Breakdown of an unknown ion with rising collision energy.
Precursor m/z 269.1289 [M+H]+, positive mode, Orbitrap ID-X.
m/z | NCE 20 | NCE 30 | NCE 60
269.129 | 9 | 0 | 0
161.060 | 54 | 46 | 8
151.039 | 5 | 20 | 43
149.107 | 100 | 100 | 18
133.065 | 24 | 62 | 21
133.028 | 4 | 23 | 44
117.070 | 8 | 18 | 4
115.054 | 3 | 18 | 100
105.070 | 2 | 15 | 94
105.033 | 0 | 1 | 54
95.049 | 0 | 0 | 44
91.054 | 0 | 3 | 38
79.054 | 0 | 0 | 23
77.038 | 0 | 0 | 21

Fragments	161.060 C10H9O2+; 133.065 C9H9O+; 133.028 C8H5O2+; 117.070 C9H9+; 115.054 C9H7+; 105.070 C8H9+; 105.033 C7H5O+; 95.049 C6H7O+
Formula	C16H16N2O2
Smiles	CN(C(=O)c1ccccc1OC1CC1)c1ccccn1
